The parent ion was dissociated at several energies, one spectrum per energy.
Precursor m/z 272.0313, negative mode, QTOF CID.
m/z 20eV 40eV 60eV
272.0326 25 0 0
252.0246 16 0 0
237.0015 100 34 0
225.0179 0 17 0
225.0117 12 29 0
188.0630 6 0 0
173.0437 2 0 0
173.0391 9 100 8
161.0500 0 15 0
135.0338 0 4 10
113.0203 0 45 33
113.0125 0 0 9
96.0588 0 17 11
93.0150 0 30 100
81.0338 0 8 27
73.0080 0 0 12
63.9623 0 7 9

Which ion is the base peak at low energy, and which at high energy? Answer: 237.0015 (C9H4FN3O2S-) and 93.0150 (C6H2F-), respectively.
Q: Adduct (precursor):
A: [M-H]-
Q: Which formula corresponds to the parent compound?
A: C10H9F2N3O2S
Q: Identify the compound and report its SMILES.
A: Cn1ccc(NS(=O)(=O)c2ccc(F)cc2F)n1
